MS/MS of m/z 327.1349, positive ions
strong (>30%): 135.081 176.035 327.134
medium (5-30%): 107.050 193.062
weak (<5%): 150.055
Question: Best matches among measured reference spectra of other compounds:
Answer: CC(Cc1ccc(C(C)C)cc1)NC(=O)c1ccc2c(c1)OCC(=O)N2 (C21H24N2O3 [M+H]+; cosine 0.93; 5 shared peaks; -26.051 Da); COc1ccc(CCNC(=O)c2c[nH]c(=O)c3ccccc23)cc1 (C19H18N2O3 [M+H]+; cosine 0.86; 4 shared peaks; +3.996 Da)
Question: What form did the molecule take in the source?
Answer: [M+H]+
Question: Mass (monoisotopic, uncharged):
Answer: 326.1267
Question: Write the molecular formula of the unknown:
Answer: C18H18N2O4
Question: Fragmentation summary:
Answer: 176.035 C9H6NO3+, 135.081 C9H11O+, 107.050 C7H7O+
Question: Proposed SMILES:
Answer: CC(Cc1ccc(O)cc1)NC(=O)c1ccc2c(c1)OCC(=O)N2
Question: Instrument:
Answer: Bruker timsTOF Pro 2
Question: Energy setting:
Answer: 20 eV
Question: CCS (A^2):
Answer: 178.6
